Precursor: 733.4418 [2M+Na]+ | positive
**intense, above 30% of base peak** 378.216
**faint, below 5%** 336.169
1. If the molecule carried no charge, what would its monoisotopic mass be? 355.2260
2. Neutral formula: C21H29N3O2
3. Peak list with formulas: 378.216 C21H29N3NaO2+
4. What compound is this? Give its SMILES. CC(C)c1noc(CCCC(=O)NC2c3ccccc3CCC2(C)C)n1
5. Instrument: Bruker timsTOF Pro 2
6. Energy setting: 20/40/60 eV combined
7. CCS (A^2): 265.9
